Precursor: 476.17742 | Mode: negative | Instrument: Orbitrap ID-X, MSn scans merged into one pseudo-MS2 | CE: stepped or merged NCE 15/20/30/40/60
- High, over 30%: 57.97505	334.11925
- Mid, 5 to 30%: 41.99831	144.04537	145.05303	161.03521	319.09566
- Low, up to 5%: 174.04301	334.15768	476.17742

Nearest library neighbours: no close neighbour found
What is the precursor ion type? [M-H]-
neutral_monoisotopic_mass: 477.1835
Formula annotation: C25H27N5O3S
What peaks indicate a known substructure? 41.99831 = cyanate
How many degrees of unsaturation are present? 15
Predicted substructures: amide, methoxy, benzene ring, indole
Give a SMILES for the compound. COc1ccc2[nH]cc(CCNC(=O)c3cccc(NC(=O)c4nnc(CC(C)C)s4)c3)c2c1
Which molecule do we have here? N-(3-{[2-(5-METHOXY-1H-INDOL-3-YL)ETHYL]CARBAMOYL}PHENYL)-5-(2-METHYLPROPYL)-1,3,4-THIADIAZOLE-2-CARBOXAMIDE
